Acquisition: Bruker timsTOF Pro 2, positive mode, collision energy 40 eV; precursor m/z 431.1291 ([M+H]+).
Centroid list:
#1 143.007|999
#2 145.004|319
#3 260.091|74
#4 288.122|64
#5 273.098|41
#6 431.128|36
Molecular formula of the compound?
C21H20ClFN4O3
Elucidated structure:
CCCc1nc2c3cc(OC)c(OC)cc3n(Cc3ccc(F)cc3Cl)c(=O)n2n1
